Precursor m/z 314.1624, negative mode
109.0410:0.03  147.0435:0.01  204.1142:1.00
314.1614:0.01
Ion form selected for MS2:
[M-H]-
Monoisotopic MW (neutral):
315.1695
Formula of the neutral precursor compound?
C16H21N5O2
Product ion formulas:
204.1142 C11H14N3O-
Translate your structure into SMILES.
Cn1nc(C(=O)Nc2cc(C3CCCCCC3)[nH]n2)ccc1=O
Substance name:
N-(5-cycloheptyl-1H-pyrazol-3-yl)-1-methyl-6-oxo-1,6-dihydropyridazine-3-carboxamide
Instrument:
Bruker timsTOF Pro 2
CE:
40 eV
CCS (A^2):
187.8
